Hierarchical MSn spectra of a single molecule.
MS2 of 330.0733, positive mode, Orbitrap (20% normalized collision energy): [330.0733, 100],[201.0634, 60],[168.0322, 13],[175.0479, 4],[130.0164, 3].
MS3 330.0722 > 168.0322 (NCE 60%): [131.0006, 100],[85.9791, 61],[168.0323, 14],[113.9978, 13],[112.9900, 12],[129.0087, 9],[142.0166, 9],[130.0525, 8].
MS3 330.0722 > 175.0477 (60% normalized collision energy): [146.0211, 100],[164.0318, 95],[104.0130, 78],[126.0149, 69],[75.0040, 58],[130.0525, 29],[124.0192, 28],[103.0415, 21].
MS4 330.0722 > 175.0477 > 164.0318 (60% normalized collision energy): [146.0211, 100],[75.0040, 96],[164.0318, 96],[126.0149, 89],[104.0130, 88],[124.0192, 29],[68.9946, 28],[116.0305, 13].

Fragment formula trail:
C13H12ClF3N5+ -(C6H5F3N2)-> C7H7ClN3+
C13H12ClF3N5+ -(C6H6ClN3)-> C7H6F3N2+
Adduct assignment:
[M+H]+
MolecularFormula:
C13H11ClF3N5
Please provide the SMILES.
FC(F)(F)c1ccnc(N2CC(Nc3ncc(Cl)cn3)C2)c1
